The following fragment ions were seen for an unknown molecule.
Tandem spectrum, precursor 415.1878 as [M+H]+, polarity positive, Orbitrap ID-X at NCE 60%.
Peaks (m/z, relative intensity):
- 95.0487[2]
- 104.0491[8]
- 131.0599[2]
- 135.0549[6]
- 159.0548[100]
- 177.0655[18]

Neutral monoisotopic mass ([M+H]+): 415.1878 - 1.0073 = 414.1805 Da
Got 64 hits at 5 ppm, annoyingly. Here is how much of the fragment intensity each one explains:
C14H24FN10O2P 0.0 ppm, 100%
C23H22N6O2 +0.2 ppm, 100%
C19H27FN2O7 +0.7 ppm, 100%
C15H26N8O4S +1.8 ppm, 100%
C20H23FN6O3 -2.5 ppm, 100%
Equal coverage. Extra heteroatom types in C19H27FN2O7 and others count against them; C23H22N6O2 stands (+0.2 ppm, RDBE 16).
With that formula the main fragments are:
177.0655 C9H9N2O2+, loss of C14H14N4
159.0548 C9H7N2O+, loss of C14H16N4O
135.0549 C7H7N2O+, loss of C16H16N4O
104.0491 C7H6N+, loss of C16H17N5O2
Possible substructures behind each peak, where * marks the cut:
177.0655 *C(=O)Nc1ccc(NC(*)=O)c(C)c1
159.0548 *C(=O)c1nn(C)c2ccccc12
135.0549 *C(=O)c1cnn2c1CCC2
Spectrum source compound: Cn1nc(C(=O)Nc2ccc(NC(=O)c3cnn4c3CCC4)c(C)c2)c2ccccc21, C23H22N6O2.
